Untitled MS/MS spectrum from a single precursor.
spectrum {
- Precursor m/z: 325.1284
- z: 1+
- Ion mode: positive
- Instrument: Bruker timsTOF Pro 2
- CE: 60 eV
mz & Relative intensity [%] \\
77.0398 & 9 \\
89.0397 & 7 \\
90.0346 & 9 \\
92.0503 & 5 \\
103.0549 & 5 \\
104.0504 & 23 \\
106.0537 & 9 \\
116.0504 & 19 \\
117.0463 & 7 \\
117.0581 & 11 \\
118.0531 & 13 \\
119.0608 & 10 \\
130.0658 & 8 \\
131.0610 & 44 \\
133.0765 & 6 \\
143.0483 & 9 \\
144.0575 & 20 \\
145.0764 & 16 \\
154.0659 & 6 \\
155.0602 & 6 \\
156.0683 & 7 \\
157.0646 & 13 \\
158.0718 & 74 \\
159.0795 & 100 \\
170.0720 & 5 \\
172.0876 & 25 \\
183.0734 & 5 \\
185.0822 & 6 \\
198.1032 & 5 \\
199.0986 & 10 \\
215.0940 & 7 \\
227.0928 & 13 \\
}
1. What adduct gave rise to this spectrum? [M+H]+
2. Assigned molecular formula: C15H15F3N4O
3. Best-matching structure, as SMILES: Cn1cc(-c2cncc(C(=O)N(CC(F)(F)F)C3CC3)c2)cn1
